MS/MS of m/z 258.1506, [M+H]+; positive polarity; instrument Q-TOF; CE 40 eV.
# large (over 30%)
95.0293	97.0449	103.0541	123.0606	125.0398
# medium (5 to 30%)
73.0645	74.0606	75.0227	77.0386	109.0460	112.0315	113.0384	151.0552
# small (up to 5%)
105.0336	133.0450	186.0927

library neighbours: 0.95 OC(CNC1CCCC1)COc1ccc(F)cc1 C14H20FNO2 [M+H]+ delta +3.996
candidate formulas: C13H20FNO3 (+2.3 ppm), C9H19N7S (+4.1 ppm), C16H19NO2 (+6.8 ppm), C11H17F2N5 (-7.3 ppm); 11 CHNOPSFCl formulas within 10 ppm
formula: C13H20FNO3
diagnostic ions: 109.0460 = fluorobenzyl; 77.0386 = phenyl
groups: alcohol; secondary amine; benzene ring; aryl fluoride
smiles: CC(C)(CO)NCC(O)COc1ccc(F)cc1
